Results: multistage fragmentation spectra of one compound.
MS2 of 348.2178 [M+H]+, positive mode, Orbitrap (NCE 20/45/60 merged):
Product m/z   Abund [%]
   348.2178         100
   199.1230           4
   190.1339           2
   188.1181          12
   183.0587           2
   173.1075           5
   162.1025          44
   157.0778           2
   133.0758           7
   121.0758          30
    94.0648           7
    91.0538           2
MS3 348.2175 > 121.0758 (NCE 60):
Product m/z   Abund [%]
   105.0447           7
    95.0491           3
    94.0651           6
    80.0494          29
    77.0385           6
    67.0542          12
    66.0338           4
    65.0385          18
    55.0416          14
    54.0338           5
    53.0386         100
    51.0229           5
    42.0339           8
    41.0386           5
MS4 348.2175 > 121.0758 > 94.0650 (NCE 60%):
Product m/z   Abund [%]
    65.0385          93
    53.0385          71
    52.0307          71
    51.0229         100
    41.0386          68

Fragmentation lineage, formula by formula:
C21H26N5+ -(C14H17N3)-> C7H9N2+ -(CHN)-> C6H8N+
Which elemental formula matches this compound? C21H25N5. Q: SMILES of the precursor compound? Cc1nc2c(c(N3CC(n4c(C(C)C)nc5ccccc54)C3)n1)CCC2.
